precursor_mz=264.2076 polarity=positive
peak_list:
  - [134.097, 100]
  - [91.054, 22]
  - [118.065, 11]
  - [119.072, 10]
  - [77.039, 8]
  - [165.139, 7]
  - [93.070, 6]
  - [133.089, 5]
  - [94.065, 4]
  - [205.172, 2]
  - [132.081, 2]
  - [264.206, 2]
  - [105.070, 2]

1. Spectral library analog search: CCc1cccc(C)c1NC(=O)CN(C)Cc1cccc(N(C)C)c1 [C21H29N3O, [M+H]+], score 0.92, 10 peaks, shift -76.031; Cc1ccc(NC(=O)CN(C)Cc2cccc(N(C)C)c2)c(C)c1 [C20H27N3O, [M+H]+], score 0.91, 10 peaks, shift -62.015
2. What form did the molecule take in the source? [M+H]+
3. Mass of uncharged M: 263.1998
4. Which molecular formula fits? C15H25N3O
5. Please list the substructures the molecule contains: amide, primary amine, aniline nitrogen, benzene ring
6. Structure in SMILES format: CCCC(N)C(=O)N(C)Cc1cccc(N(C)C)c1
7. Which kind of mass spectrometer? Bruker timsTOF Pro 2
8. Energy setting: 20/40/60 eV combined
9. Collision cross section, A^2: 167.2
